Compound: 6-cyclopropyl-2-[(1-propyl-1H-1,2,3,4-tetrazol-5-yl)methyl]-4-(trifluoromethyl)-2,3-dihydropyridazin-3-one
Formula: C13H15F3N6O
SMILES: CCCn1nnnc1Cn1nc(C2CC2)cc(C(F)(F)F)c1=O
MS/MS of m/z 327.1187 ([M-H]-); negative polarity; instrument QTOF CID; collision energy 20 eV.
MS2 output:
strong (30-100%)	170.0423 [C8H6F2NO-]; 189.0401; 190.0479; 327.1197 [C13H14F3N6O-]
medium (5-30%)	83.0606; 169.0336; 213.0521 [C9H5N6O-]; 284.1120; 287.1056 [C13H12FN6O-]
weak (0-5%)	203.0428
CCS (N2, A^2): 170.8
